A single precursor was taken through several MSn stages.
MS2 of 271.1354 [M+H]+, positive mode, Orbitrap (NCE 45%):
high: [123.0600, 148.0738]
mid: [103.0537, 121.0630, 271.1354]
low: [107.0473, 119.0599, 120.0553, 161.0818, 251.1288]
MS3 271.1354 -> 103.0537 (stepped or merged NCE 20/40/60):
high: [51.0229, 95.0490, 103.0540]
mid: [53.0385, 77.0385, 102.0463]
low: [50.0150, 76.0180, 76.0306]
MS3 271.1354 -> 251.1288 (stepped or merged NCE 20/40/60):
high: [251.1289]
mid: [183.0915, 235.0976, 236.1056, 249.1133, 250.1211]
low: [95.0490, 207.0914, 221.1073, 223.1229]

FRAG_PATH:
C15H16FN4+ -(C7H9FN4)-> C8H7+
C15H16FN4+ -(FH)-> C15H15N4+
- what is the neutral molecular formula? C15H15FN4
- Any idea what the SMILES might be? Cc1ccc(F)c(CNc2cnc3n[nH]c(C)c3c2)c1
